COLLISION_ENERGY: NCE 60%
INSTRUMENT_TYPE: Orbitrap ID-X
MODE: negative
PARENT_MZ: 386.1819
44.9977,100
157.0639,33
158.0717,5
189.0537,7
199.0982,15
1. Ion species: [M+HCOO]-
2. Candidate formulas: C17H27NO6 (-0.4 ppm), C13H24ClN9 (-1.8 ppm), C16H22F3N5 (+2.8 ppm), C18H28FNO2S (+3.6 ppm), C18H23N5O2 (-4.3 ppm); 16 CHNOPSFCl formulas within 5 ppm
3. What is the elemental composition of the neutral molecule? C18H23N5O2
4. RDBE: 10
5. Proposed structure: O=C(NC1CCC(O)CC1)N1CCn2c(nnc2-c2ccccc2)C1
6. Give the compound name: 3-phenyl-N-[(1r,4r)-4-hydroxycyclohexyl]-5H,6H,7H,8H-[1,2,4]triazolo[4,3-a]pyrazine-7-carboxamide
